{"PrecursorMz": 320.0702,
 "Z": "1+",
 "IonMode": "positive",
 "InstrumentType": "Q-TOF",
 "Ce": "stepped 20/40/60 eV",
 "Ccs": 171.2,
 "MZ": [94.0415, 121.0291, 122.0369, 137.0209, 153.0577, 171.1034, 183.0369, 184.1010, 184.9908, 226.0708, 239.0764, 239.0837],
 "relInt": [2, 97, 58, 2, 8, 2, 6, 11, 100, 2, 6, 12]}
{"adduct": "[M+NH4]+", "formula": "C14H10N2O4S", "smiles": "N#Cc1ccccc1NS(=O)(=O)c1ccc2c(c1)OCO2", "name": "N-(2-cyanophenyl)-1,3-dioxaindane-5-sulfonamide"}
